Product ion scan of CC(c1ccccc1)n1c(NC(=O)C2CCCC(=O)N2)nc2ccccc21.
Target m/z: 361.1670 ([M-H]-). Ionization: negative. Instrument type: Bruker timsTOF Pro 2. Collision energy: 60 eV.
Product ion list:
strong (30-100%): 158.036	132.057. medium (5-30%): 131.048. weak (0-5%): 96.046.
CCS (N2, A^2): 193.0
